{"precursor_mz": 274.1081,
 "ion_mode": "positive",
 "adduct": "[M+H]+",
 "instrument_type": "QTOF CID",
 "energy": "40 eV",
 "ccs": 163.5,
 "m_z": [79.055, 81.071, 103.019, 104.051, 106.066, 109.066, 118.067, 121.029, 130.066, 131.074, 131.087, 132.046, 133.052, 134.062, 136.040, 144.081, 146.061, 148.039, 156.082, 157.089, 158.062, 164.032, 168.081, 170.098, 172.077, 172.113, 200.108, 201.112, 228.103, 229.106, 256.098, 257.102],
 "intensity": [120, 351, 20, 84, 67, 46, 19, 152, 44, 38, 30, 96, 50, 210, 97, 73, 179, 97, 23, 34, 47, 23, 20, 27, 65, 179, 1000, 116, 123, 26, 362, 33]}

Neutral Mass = 273.1001
Precursor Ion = C15H16NO4+
Fragments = 256.098 C15H14NO3+, 200.108 C13H14NO+, 146.061 C9H8NO+, 134.062 C8H8NO+, 81.071 C6H9+
Neutral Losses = H2O (water) to 256.098
Formula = C15H15NO4
Rdbe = 9
Groups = carboxylic acid; imide; benzene ring
Smiles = O=C(O)c1cccc(N2C(=O)C3CCCCC3C2=O)c1
